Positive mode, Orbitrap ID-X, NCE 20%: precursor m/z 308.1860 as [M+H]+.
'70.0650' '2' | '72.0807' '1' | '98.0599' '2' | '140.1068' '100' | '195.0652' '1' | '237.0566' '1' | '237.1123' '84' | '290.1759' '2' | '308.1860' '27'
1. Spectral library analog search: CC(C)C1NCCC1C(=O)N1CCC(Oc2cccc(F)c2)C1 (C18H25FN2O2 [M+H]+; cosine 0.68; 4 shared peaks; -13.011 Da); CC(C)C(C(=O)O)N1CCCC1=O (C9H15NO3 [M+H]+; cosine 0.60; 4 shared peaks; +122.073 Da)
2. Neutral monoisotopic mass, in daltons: 307.1784
3. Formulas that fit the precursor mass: C17H25NO4 (+1.2 ppm), C18H21N5 (-3.2 ppm), C12H26ClN5O2 (+4.0 ppm), C11H26N5O3P (+4.5 ppm); 8 CHNOPSFCl formulas within 5 ppm
4. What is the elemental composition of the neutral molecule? C17H25NO4
5. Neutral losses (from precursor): C4H9N (pyrrolidine) to 237.1123
6. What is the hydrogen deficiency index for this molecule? 6
7. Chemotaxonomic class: Organic oxygen compounds > Organooxygen compounds > Carbonyl compounds
8. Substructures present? ketone, methoxy, tertiary amine, benzene ring, pyrrolidine
9. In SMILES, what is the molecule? COc1cc(OC)c(C(=O)CCCN2CCCC2)c(OC)c1
10. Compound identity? Buflomedil
